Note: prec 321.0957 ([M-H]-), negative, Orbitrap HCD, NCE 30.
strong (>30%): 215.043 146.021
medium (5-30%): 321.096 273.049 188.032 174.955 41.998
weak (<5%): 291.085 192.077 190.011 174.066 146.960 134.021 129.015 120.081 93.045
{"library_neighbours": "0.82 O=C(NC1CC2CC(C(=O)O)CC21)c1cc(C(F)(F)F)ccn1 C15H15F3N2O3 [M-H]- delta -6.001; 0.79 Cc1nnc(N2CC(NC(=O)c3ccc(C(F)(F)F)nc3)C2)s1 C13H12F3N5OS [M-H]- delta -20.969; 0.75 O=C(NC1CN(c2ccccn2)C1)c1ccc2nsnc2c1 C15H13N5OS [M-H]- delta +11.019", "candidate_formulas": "C12H19F5O2S (+1.2 ppm), C14H24Cl2N2S (-2.3 ppm), C15H13F3N4O (-3.6 ppm), C10H19N4O6P (-3.9 ppm); 33 CHNOPSFCl formulas within 5 ppm", "formula": "C15H13F3N4O", "fragments": "291.085 C14H10F3N4-; 174.066 C9H8N3O-; 146.021 C6H3F3N-; 41.998 CNO-", "diagnostic_ions": "41.998 = cyanate", "name": "N-[1-(pyridin-2-yl)azetidin-3-yl]-6-(trifluoromethyl)pyridine-3-carboxamide", "smiles": "c1(N2CC(NC(=O)c3ccc(C(F)(F)F)nc3)C2)ccccn1"}
